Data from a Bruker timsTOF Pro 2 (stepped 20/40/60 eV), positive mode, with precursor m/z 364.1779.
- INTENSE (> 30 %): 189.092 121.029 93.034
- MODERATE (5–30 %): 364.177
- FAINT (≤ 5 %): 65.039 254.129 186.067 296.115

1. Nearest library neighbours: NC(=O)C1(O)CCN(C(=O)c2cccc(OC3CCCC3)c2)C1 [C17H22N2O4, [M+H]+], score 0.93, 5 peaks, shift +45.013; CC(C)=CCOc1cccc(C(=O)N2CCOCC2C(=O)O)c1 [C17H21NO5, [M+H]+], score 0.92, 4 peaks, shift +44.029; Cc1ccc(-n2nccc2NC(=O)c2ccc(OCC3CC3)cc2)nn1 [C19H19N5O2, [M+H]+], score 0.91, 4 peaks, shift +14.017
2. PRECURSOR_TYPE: [M+H]+
3. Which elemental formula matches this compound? C20H21N5O2
4. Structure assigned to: 3-(cyclopentyloxy)-N-[1-(6-methylpyridazin-3-yl)-1H-pyrazol-5-yl]benzamide
5. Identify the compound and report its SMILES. Cc1ccc(-n2nccc2NC(=O)c2cccc(OC3CCCC3)c2)nn1
